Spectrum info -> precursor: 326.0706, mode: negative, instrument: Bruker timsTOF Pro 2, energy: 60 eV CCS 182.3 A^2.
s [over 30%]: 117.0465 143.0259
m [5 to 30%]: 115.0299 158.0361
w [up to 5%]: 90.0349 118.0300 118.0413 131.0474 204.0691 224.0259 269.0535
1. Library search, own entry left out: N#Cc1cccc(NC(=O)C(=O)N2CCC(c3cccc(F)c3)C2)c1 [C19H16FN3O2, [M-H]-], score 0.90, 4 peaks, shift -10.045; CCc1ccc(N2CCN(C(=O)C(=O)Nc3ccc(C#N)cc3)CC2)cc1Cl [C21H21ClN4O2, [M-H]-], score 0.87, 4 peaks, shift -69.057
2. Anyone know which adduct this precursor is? [M-H]-
3. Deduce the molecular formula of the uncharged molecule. C17H14ClN3O2
4. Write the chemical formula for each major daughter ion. 158.0361 C8H4N3O-, 143.0259 C8H3N2O-, 117.0465 C7H5N2-, 115.0299 C7H3N2-
5. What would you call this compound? 3-chloro-2-methyl-N-[4-(5-methyl-1,3,4-oxadiazol-2-yl)phenyl]benzamide
6. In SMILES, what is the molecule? Cc1nnc(-c2ccc(NC(=O)c3cccc(Cl)c3C)cc2)o1
